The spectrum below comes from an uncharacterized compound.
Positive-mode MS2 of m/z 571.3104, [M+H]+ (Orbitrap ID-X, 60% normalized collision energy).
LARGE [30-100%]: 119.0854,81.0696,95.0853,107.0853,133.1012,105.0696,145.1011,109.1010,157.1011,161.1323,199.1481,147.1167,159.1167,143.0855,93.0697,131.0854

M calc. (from [M+H]+): 571.3104 - 1.0073 = 570.3031 Da
There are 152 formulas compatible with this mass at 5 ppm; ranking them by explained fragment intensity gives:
C35H48Cl2O2 0.0 ppm, 100%
C32H36F2N8 0.0 ppm, 100%
C42H38N2 -0.7 ppm, 100%
C29H46O11 -1.6 ppm, 100%
Fragment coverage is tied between C29H46O11 and C42H38N2; the assignment is C29H46O11 (-1.6 ppm, RDBE 7).
So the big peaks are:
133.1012 C10H13+, loss of C19H34O11
119.0854 C9H11+, loss of C20H36O11
107.0853 C8H11+, loss of C21H36O11
95.0853 C7H11+, loss of C22H36O11
81.0696 C6H9+, loss of C23H38O11
Portions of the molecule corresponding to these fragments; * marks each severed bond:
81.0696 *CC=C(C)CC*
Which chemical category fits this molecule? Lipids and lipid-like molecules > Prenol lipids > Terpene glycosides
Final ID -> C=C1C(OC2OC(CO)C(O)C(O)C2O)CC2C(C)(C)C(O)CCC2(C)C1CCC(C)=CCOC(=O)CC(=O)O | C29H46O11
